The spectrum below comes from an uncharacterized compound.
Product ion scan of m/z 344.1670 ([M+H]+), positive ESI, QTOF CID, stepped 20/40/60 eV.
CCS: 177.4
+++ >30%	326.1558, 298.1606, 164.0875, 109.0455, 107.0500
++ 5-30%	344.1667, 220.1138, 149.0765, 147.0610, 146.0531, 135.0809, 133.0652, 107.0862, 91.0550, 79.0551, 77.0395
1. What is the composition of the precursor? C20H23FNO3+
2. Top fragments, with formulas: 326.1558 C20H21FNO2+; 298.1606 C19H21FNO+; 164.0875 C10H11FN+
3. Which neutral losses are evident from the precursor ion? H2O (water) to 326.1558
4. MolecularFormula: C20H22FNO3
5. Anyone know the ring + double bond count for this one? 10
6. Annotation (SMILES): CC(Oc1cccc(CO)c1)C(=O)N1CCCC1c1cccc(F)c1
